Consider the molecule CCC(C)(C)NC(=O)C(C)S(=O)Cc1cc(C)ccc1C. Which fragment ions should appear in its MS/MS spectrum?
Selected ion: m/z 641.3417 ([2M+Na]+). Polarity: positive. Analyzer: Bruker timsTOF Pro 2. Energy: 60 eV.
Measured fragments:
intense (above 30% of base peak)	213.0802
moderate (5-30%)	150.0898, 191.0501
faint (below 5%)	164.1051, 332.1660
Collision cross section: 261.0
